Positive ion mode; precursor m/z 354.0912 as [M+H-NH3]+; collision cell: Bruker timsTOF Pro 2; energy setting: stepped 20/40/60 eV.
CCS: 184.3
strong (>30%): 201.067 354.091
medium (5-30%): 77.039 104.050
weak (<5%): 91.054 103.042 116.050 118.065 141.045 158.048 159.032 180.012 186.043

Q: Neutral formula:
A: C18H18N4O3S
Q: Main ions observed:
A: 201.067 C11H9N2O2+; 186.043 C10H6N2O2+; 77.039 C6H5+
Q: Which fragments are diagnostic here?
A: 77.039 = phenyl
Q: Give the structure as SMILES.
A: COc1cn(-c2ccccc2)nc1C(=O)Nc1sc(C)c(C)c1C(N)=O
